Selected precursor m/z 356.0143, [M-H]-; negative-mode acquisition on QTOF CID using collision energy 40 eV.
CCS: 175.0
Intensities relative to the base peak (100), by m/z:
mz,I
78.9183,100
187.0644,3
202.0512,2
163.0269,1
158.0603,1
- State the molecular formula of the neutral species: C14H16BrNO5
- Peak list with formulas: 78.9183 Br-
- Which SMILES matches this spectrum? COc1cc(C(=O)N(CC(=O)O)C2CC2)cc(OC)c1Br
